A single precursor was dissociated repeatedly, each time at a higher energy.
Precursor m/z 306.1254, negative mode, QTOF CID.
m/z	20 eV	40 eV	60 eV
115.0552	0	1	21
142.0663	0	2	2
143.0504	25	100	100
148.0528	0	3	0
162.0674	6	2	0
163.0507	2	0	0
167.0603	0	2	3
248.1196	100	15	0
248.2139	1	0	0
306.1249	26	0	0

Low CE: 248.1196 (C16H14N3-) most intense. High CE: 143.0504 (C10H7O-) most intense.
1. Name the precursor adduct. [M-H]-
2. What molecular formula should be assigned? C18H17N3O2
3. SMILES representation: O=C(COc1ccc2ccccc2c1)Nc1cc(C2CC2)n[nH]1
